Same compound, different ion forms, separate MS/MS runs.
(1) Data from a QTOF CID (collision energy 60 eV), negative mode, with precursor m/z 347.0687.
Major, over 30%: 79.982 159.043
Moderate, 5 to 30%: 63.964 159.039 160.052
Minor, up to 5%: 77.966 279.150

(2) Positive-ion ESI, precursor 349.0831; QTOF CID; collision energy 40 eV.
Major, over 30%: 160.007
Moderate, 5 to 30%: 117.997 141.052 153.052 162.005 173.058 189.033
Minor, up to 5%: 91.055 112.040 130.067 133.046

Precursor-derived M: 348.0760 from 347.0687 as [M-H]-; 348.0758 from 349.0831 as [M+H]+.
{"formula": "C14H15F3N2O3S", "fragments": "from the [M-H]- precursor, 159.043 C8H6F3-, 79.982 H2NO2S-, 63.964 O2S-", "smiles": "o1nc(C)c(S(=O)(=O)NCCc2ccc(C(F)(F)F)cc2)c1C"}
